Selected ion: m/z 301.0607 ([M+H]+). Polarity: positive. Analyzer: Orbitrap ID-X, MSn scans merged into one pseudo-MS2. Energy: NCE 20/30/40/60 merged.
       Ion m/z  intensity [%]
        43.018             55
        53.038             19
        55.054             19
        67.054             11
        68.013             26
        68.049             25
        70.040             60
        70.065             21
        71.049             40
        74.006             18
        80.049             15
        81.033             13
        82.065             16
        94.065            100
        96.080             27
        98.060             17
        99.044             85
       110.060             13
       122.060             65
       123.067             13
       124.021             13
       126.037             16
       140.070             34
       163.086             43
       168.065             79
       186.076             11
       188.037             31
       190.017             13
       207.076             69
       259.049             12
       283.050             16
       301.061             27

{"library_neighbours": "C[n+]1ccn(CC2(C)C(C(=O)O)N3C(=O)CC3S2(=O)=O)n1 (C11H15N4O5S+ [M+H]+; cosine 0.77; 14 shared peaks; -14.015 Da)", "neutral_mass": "300.0528", "candidate_formulas": "C10H18ClFN2OS2 (+0.4 ppm), C11H18Cl2O5 (+1.0 ppm), C10H10ClFN6O2 (-1.2 ppm), C10H12N4O5S (+1.9 ppm), C9H14ClFN2O6 (+3.3 ppm); 33 CHNOPSFCl formulas within 5 ppm", "formula": "C10H12N4O5S", "fragments": "168.065 C8H10NO3+, 122.060 C7H8NO+, 99.044 C5H7O2+, 70.040 C2H4N3+, 43.018 C2H3O+", "class": "Organic acids and derivatives > Carboxylic acids and derivatives > Amino acids, peptides, and analogues", "smiles": "CC1(Cn2ccnn2)C(C(=O)O)N2C(=O)CC2S1(=O)=O", "name": "Tazobactam"}
